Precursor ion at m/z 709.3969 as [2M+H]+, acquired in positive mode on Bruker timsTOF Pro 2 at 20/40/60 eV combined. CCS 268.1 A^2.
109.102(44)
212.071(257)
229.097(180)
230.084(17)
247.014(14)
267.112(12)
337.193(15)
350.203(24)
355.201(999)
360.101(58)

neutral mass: 354.1943
formula: C21H26N2O3
smiles: CC(C)C1CC(NC(=O)c2cccc(OCc3cccnc3)c2)CCO1
name: N-[2-(propan-2-yl)oxan-4-yl]-3-[(pyridin-3-yl)methoxy]benzamide
